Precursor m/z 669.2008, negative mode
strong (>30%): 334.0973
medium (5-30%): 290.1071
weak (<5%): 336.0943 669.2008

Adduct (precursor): [2M-H]-
Calc. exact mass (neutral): 335.1037
What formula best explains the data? C16H18ClN3O3
Translate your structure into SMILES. Cc1c(C(=O)Nc2ccc(Cl)c(C(=O)O)c2)cnn1C(C)(C)C
Instrument: Bruker timsTOF Pro 2
Which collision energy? 20 eV
CCS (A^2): 256.1
